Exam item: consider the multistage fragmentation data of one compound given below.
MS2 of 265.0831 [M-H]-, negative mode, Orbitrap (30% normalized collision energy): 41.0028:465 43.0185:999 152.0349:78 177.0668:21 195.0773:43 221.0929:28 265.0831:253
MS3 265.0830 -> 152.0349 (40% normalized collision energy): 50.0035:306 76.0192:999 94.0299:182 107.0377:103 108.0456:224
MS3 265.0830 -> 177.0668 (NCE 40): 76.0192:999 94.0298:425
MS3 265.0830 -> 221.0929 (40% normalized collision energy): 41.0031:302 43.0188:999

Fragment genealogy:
C12H13N2O5- -(C3H4O3)-> C9H9N2O2-
C12H13N2O5- -(CO2)-> C11H13N2O3-
{"formula": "C12H14N2O5", "smiles": "COc1ccc(C(=O)N2CCOC(C(=O)O)C2)cn1"}
